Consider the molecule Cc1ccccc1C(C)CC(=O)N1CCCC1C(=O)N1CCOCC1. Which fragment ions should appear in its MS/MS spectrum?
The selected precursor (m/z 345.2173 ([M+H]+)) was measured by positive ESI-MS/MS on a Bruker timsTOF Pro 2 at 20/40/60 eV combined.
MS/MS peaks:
x = [66.047,70.065,77.039,91.055,119.086,230.155,243.103,256.134,258.148]
RelativeIntensity = [0.02,1.00,0.02,0.05,0.56,0.50,0.03,0.03,0.38]
assignment = ["C5H6+","C4H8N+","C6H5+","C7H7+","C9H11+","C15H20NO+","","C16H18NO2+","C16H20NO2+"]
